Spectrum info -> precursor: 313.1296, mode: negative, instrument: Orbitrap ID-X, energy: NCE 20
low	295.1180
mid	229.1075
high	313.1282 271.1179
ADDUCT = [M-H]-
FORMULA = C16H18N4O3
GROUPS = amide; aniline nitrogen; benzene ring
SMILES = CC(=O)Nc1ccc(Oc2ccc(NC(C)=O)c(N)c2)cc1N
NAME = N-{4-[4-(acetylamino)-3-aminophenoxy]-2-aminophenyl}acetamide
